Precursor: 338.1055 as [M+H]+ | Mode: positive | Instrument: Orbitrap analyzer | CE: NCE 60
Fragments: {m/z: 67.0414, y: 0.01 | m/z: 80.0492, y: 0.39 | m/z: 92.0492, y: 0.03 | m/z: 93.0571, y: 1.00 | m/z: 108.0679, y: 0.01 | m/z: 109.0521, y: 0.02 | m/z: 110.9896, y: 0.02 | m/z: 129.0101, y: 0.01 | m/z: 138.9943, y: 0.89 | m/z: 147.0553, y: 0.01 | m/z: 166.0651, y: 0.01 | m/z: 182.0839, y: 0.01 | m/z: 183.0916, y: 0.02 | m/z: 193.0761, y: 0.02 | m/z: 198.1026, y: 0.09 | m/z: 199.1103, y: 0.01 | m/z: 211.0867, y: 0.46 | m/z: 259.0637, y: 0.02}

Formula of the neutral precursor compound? C19H16ClN3O. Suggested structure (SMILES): O=C(Nc1cccc(NCc2ccncc2)c1)c1ccccc1Cl.
